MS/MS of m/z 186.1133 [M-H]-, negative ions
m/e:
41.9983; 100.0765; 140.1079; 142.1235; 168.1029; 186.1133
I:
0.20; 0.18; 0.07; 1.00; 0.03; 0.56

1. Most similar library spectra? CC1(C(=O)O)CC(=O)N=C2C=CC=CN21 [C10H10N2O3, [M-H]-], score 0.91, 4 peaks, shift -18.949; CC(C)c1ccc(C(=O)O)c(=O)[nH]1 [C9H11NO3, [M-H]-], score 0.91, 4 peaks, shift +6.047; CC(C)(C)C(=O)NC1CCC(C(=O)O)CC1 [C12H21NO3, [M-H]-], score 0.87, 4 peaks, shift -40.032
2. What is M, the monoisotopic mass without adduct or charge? 187.1208
3. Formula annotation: C9H17NO3
4. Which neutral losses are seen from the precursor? H2O (water) to 168.1029, CO2 (carbon dioxide) to 142.1235, CH2O2 (formic acid (or H2O + CO)) to 140.1079
5. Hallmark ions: 41.9983 = cyanate
6. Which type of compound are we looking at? Carboxylic acids and derivatives / Amino acids, peptides, and analogues
7. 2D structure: CC(C)(C)C(=O)NCCCC(=O)O
8. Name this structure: Pivagabine
9. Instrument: Orbitrap ID-X, MSn scans merged into one pseudo-MS2
10. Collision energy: stepped or merged NCE 20/30/40/60
